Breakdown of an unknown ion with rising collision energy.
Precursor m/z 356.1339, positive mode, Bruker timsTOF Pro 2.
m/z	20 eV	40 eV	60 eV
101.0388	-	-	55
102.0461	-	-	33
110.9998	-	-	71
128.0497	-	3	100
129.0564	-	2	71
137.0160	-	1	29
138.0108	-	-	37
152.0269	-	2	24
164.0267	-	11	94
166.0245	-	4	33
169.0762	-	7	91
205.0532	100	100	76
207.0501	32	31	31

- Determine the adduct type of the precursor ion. [M+H]+
- Annotate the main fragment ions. 205.0532 C11H10ClN2+; 169.0762 C11H9N2+; 110.9998 C6H4Cl+
- Neutral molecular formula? C17H20ClF2N3O
- Proper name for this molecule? 1-{[1-(2-chlorophenyl)-3-methyl-1H-pyrazol-4-yl]methyl}-4-(difluoromethyl)piperidin-4-ol
- Structural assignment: Cc1nn(-c2ccccc2Cl)cc1CN1CCC(O)(C(F)F)CC1
